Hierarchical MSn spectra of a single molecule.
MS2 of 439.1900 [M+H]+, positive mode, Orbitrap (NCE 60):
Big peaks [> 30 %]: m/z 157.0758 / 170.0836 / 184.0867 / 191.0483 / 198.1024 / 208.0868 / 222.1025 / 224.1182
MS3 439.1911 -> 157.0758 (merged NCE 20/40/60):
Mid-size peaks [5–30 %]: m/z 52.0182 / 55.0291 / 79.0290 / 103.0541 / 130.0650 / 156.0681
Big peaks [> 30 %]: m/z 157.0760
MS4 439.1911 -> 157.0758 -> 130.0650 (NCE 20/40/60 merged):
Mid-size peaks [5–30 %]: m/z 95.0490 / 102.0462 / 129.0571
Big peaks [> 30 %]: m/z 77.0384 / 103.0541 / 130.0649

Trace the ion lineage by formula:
C22H27N6O2S+ -(C12H18N4O2S)-> C10H9N2+ -(CHN)-> C9H8N+
Formula: C22H26N6O2S
Smiles: CCn1cc(S(=O)(=O)N2CC3CN(c4ccc(-c5ccccc5)nn4)CC3C2)nc1C
